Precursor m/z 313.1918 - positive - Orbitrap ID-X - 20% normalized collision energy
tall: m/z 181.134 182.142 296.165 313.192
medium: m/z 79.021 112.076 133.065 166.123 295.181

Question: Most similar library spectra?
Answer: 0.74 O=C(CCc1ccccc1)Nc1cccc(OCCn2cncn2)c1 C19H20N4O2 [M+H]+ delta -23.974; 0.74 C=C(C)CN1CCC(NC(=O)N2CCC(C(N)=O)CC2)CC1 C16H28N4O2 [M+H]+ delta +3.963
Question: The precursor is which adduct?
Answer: [M+H-H2O]+
Question: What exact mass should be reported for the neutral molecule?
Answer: 330.1943
Question: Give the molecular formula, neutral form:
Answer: C19H26N2O3
Question: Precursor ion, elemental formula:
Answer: C19H25N2O2+
Question: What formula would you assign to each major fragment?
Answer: 296.165 C19H22NO2+, 182.142 C10H18N2O+, 181.134 C10H17N2O+
Question: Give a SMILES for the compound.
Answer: CC1(C)C2OCCCC2C1(N)C(=O)NC1c2ccccc2CC1O
